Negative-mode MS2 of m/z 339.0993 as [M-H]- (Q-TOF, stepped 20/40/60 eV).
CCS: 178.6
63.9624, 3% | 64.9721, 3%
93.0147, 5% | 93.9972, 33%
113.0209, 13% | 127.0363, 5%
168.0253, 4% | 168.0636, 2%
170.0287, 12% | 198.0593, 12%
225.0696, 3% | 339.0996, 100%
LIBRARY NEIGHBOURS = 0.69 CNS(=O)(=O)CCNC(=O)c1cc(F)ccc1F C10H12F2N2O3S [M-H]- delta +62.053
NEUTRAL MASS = 340.1057
FORMULA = C16H18F2N2O2S
FRAGMENTS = 198.0593 C9H12NO2S-, 113.0209 C6H3F2-, 93.9972 CH4NO2S-
GROUPS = secondary amine; sulfonamide; benzene ring; aryl fluoride
SMILES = CNS(=O)(=O)c1cccc(C(C)NCc2ccc(F)c(F)c2)c1
